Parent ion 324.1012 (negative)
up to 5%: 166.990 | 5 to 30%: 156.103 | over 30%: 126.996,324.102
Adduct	[M-H]-
Neutral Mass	325.1081
Candidate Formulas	C16H20ClNO4 (+1.2 ppm), C18H11N7 (+2.7 ppm), C7H16F5N7S (-7.2 ppm); 56 CHNOPSFCl formulas within 10 ppm
Formula	C16H20ClNO4
Smiles	O=C(O)CCC1CCCN(C(=O)COc2ccccc2Cl)C1
Instrument	Bruker timsTOF Pro 2
Collision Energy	20/40/60 eV combined
Ccs	177.1
